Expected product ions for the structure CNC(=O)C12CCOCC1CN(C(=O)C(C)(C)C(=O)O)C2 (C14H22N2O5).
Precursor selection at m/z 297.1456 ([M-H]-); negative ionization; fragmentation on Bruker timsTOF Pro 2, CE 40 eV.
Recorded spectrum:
Big peaks: 166.123	178.123
Mid-size peaks: 86.060	183.113	108.082	96.082
Small peaks: 139.114	154.088	120.046	124.078
Ion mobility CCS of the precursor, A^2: 170.0
